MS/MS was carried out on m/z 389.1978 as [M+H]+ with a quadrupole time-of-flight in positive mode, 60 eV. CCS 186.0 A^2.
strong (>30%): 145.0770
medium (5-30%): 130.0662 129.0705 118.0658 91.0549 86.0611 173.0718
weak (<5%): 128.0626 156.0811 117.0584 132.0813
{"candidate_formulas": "C23H24N4O2 (+1.5 ppm), C20H25F5N2 (-8.4 ppm), C16H31ClF2N2O4 (-9.1 ppm); 87 CHNOPSFCl formulas within 10 ppm", "formula": "C23H24N4O2", "fragments": "145.0770 C9H9N2+, 130.0662 C9H8N+, 129.0705 C10H9+, 118.0658 C8H8N+, 86.0611 C4H8NO+", "smiles": "O=C(Cc1nn(C)c2ccccc12)N1CCOCC1Cc1c[nH]c2ccccc12", "name": "1-{3-[(1H-indol-3-yl)methyl]morpholin-4-yl}-2-(1-methyl-1H-indazol-3-yl)ethan-1-one"}
